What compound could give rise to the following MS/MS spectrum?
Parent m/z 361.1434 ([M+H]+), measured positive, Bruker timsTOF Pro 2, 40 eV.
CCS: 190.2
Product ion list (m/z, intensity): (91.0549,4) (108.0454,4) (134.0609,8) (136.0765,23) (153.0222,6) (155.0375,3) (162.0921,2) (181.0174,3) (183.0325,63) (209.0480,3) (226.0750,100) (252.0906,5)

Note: [M+H]+ assumed; M = 361.1434 - 1.0073 = 360.1361 Da.
formula_candidates=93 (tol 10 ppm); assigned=C18H21ClN4O2; error=+2.3 ppm; rdbe=10
My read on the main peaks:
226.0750 C10H13ClN3O+, loss of C8H9NO
183.0325 C8H8ClN2O+, loss of C10H14N2O
153.0222 C7H6ClN2+, loss of C11H16N2O2
136.0765 C8H10NO+, loss of C10H12ClN3O
134.0609 C8H8NO+, loss of C10H14ClN3O
Matched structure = 5-chloro-6-[4-(4-hydroxyphenyl)piperazin-1-yl]-N,N-dimethylpyridine-3-carboxamide, C18H21ClN4O2, CN(C)C(=O)c1cnc(N2CCN(c3ccc(O)cc3)CC2)c(Cl)c1
